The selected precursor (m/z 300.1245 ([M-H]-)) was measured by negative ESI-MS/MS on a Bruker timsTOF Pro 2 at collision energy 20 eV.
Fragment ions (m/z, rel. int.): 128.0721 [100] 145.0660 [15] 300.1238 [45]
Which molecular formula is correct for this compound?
C17H19NO4
Proposed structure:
CC(C(=O)N1CCC(C)(C(=O)O)C1)c1cc2ccccc2o1
